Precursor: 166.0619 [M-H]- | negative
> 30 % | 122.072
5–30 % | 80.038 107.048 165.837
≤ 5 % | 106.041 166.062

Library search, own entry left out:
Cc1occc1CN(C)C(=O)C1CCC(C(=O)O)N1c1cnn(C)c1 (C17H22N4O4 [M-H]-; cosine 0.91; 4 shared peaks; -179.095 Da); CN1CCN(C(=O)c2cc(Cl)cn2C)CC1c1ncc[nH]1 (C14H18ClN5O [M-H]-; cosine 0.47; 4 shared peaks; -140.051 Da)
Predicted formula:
C7H9N3O2
Which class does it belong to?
Carboxylic acids and derivatives / Amino acids, peptides, and analogues
NPClassifier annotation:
Alkaloids; Histidine alkaloids
SMILES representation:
c12[nH]cnc1CC(C(=O)O)NC2
Identify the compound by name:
Spinacine
In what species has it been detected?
Panax ginseng
Which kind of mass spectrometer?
Orbitrap ID-X
Which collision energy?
stepped or merged NCE 15/20/60
